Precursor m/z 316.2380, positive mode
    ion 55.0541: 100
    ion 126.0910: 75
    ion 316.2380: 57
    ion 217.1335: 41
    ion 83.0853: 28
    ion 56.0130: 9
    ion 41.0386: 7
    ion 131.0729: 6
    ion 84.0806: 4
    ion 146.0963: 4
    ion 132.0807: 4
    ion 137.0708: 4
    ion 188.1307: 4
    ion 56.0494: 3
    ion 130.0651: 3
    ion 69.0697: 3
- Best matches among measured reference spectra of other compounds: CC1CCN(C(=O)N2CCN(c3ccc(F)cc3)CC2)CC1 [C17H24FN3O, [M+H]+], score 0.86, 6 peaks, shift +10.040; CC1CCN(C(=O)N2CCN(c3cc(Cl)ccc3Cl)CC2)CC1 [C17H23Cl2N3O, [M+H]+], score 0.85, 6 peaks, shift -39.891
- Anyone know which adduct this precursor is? [M+H]+
- Elemental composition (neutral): C19H29N3O
- Identify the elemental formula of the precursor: C19H30N3O+
- Which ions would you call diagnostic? 84.0806 = tetrahydropyridinium (piperidine type)
- Write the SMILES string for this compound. Cc1cccc(N2CCN(C(=O)N3CCC(C)CC3)CC2)c1C
- Instrument: Orbitrap ID-X, MSn scans merged into one pseudo-MS2
- Collision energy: NCE 20/30/40/60 merged
